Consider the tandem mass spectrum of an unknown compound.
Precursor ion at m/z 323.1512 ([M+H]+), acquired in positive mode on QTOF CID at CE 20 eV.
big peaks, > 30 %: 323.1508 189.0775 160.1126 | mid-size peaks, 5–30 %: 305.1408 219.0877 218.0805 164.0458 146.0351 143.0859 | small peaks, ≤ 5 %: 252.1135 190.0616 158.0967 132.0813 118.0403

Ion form [M+H]+; neutral M computed as 323.1512 - 1.0073 = 322.1439.
38 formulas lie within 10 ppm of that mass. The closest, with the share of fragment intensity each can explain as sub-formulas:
C15H19FN4O3 -0.6 ppm, 99%
C18H18N4O2 +2.9 ppm, 100%
C13H19ClN8 +5.6 ppm, 77%
C15H22N4O2S -7.5 ppm, 91%
C11H15FN10O +7.7 ppm, 81%
Selected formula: C18H18N4O2 (error +2.9 ppm, RDBE 12).
Diagnostic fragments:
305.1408 C18H17N4O+, loss of water (H2O)
219.0877 C10H11N4O2+, loss of C8H8
218.0805 C10H10N4O2+, loss of C8H9
189.0775 C9H9N4O+, loss of C9H10O
160.1126 C11H14N+, loss of C7H5N3O2
Assigned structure c1cccc(C2(C)CN(C(=O)c3ccc4nc[nH]c4n3)CCO2)c1; molecular formula C18H18N4O2.
